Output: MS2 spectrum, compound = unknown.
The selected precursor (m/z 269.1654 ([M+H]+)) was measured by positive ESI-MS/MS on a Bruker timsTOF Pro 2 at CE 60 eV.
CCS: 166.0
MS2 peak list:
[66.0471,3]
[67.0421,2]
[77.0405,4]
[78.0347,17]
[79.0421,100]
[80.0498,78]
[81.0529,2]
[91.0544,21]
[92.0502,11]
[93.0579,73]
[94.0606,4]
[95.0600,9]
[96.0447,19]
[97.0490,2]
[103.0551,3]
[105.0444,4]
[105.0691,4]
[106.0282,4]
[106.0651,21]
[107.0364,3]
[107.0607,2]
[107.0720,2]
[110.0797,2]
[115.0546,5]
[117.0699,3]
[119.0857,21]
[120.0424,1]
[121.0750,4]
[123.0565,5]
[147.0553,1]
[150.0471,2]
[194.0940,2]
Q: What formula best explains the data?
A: C17H20N2O
Q: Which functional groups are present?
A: amide; benzene ring; pyridine
Q: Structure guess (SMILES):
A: Cc1ccc(CCCNC(=O)c2ccncc2)c(C)c1
